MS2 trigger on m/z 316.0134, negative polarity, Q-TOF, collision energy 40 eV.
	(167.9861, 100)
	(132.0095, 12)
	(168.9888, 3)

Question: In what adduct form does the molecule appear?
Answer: [M-H]-
Question: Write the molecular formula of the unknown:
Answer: C14H8ClN3O4
Question: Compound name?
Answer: 6-chloro-3-{[3-(furan-2-yl)-1,2,4-oxadiazol-5-yl]methyl}-2,3-dihydro-1,3-benzoxazol-2-one
Question: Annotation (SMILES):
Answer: O=c1oc2cc(Cl)ccc2n1Cc1nc(-c2ccco2)no1
